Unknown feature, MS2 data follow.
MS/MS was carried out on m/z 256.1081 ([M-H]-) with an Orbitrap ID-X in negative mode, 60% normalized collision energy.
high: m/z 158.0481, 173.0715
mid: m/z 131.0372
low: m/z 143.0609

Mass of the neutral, [M-H]- basis: 256.1081 + 1.0073 = 257.1154 Da
Tolerance 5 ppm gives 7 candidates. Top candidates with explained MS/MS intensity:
C9H16ClN7 -0.8 ppm, 0%
C9H15F4N3O +1.0 ppm, 0%
C7H12FN9O +1.9 ppm, 100%
C14H15N3O2 -4.1 ppm, 100%
Equal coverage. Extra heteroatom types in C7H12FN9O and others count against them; C14H15N3O2 stands (-4.1 ppm, RDBE 9).
Main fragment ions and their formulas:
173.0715 C10H9N2O-, loss of C4H5NO
158.0481 C9H6N2O-, loss of C5H8NO
Substructure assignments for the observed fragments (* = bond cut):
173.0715 *Nc1ccc2ccc(=O)n(C)c2c1
158.0481 *Nc1ccc2ccc(=O)n(*)c2c1
This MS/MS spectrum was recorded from Cn1c(=O)ccc2ccc(NC(=O)NC3CC3)cc21, which has the formula C14H15N3O2.
